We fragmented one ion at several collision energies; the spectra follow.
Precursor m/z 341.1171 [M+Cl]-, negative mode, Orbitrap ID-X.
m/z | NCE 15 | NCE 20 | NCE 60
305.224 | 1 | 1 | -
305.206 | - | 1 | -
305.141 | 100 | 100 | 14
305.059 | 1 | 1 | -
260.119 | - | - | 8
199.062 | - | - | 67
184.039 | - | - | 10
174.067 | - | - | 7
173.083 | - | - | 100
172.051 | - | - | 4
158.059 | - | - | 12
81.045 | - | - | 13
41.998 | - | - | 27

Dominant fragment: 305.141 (C18H17N4O-) at low energy, 173.083 (C9H9N4-) at high energy.
{"fragments": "305.141 C18H17N4O-; 199.062 C10H7N4O-; 173.083 C9H9N4-; 158.059 C8H6N4-; 81.045 C4H5N2-; 41.998 CNO-", "formula": "C18H18N4O", "smiles": "Cc1ccc(C)c(C(=O)Nc2ccc(-n3ccnc3C)nc2)c1"}
